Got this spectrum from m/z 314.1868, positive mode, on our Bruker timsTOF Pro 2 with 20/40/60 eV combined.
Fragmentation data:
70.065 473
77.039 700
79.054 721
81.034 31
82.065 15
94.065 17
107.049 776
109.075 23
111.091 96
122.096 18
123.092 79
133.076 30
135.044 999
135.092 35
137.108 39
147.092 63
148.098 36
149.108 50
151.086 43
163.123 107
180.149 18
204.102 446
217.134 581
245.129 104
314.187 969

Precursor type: [M+H]+. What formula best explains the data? C18H23N3O2. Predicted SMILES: Cc1nn(C)c(C)c1C1CCCN1C(=O)C1CC1c1ccco1.
